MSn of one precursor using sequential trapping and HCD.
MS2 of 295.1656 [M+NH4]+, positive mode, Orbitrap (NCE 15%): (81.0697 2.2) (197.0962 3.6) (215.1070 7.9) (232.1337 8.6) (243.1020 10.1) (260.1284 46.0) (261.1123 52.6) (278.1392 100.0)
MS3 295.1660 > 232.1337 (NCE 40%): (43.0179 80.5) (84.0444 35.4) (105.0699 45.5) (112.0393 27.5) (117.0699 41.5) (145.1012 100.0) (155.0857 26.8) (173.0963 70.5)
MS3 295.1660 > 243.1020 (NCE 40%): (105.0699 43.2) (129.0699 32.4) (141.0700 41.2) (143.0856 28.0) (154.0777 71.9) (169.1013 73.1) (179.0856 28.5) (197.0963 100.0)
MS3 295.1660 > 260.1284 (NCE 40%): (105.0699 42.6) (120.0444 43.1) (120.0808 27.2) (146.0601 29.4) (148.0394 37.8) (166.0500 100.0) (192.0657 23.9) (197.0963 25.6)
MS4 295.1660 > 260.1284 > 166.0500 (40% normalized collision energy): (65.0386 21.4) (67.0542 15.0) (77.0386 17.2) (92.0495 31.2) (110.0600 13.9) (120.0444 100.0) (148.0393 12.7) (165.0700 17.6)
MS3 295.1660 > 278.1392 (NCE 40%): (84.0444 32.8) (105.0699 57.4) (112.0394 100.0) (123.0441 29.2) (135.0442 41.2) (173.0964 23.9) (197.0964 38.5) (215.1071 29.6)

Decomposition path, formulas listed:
C15H23N2O4+ -(CH5NO2)-> C14H18NO2+
C15H23N2O4+ -(H8N2O)-> C15H15O3+
C15H23N2O4+ -(H5NO)-> C15H18NO3+ -(C7H10)-> C8H8NO3+
C15H23N2O4+ -(H3N)-> C15H20NO4+
{"formula": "C15H19NO4", "class": "Prenol lipids / Terpene lactones", "smiles": "CC(=CC(=O)CC12C(=O)OC3(C)CCC1CC32)C(N)=O", "name": "Pinthunamide"}
